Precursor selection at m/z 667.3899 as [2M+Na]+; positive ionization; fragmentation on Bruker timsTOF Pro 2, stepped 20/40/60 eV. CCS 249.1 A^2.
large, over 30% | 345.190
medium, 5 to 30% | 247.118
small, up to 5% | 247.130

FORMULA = C16H26N4O3
FRAGMENTS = 345.190 C16H26N4NaO3+
RDBE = 6
